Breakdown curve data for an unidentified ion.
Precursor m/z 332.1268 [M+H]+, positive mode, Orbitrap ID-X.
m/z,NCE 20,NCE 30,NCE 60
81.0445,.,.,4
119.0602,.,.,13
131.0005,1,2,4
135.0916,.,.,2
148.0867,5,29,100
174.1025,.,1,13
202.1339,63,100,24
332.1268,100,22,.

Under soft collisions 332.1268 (C16H19ClN5O+) leads; under hard collisions 148.0867 (C8H10N3+) leads.
Question: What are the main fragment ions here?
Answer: 202.1339 C12H16N3+; 174.1025 C10H12N3+; 148.0867 C8H10N3+; 119.0602 C7H7N2+
Question: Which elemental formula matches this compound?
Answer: C16H18ClN5O
Question: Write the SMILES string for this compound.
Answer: Clc1cnc(OC2CCN(c3ccnc(C4CC4)n3)CC2)nc1
